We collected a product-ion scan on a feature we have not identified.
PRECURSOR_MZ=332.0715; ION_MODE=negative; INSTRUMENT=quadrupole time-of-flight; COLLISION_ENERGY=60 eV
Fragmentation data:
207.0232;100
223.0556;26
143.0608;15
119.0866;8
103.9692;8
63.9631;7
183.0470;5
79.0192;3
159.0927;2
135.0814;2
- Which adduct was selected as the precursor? [M-H]-
- Chemical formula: C15H15N3O4S
- Proposed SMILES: CC(C)c1ccc(S(=O)(=O)Nc2nnc(-c3ccco3)o2)cc1
- Which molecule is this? N-[5-(furan-2-yl)-1,3,4-oxadiazol-2-yl]-4-(propan-2-yl)benzene-1-sulfonamide
